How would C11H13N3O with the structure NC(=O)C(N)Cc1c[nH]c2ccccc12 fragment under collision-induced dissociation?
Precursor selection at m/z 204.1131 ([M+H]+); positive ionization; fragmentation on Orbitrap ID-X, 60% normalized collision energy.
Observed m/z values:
# +++ (30-100%)
144.0809, 142.0653, 132.0808, 130.0652, 117.0573, 115.0542
# ++ (5-30%)
160.0760, 159.0919, 145.0763, 143.0731, 118.0651, 117.0696
# + (0-5%)
170.0604, 158.0841, 145.0647, 140.0497, 116.0495, 105.0699, 91.0541, 44.0131
